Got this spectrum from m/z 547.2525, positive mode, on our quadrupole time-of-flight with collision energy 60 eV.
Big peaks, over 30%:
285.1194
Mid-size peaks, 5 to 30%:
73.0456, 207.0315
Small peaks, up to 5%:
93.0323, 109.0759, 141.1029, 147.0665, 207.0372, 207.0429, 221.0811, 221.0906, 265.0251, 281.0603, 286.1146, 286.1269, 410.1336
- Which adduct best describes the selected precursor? [2M+Na]+
- Give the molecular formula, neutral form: C14H18N2O3
- The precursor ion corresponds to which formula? C28H36N4NaO6+
- Propose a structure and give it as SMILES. CC(=O)N1CCCN(C(=O)c2cccc(O)c2)CC1
